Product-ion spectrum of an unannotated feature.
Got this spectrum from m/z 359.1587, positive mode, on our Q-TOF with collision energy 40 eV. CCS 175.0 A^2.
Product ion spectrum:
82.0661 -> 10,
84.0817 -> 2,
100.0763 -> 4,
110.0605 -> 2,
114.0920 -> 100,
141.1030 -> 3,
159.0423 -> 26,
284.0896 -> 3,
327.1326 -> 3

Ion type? [M+H]+. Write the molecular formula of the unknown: C17H21F3N2O3. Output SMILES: CNC(=O)C1(COC)CCCN1C(=O)Cc1ccccc1C(F)(F)F.
